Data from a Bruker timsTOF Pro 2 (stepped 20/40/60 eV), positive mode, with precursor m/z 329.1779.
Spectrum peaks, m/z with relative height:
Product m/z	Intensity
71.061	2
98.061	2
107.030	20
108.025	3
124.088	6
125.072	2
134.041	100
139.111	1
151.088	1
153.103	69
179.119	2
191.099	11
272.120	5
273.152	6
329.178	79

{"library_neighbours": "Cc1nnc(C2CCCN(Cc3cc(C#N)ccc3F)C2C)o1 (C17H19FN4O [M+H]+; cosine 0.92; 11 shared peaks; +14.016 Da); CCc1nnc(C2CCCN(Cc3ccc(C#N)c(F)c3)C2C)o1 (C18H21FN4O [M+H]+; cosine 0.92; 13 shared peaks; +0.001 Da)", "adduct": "[M+H]+", "candidate_formulas": "C18H21FN4O (+2.1 ppm), C10H25FN6O3S (+4.1 ppm), C13H27F2N2O3P (-6.4 ppm), C12H26ClFN4O3 (+8.8 ppm); 39 CHNOPSFCl formulas within 10 ppm", "formula": "C18H21FN4O", "smiles": "CCc1nnc(C2CCCN(Cc3ccc(F)c(C#N)c3)C2C)o1", "name": "5-{[(2S,3S)-3-(5-ethyl-1,3,4-oxadiazol-2-yl)-2-methylpiperidin-1-yl]methyl}-2-fluorobenzonitrile"}
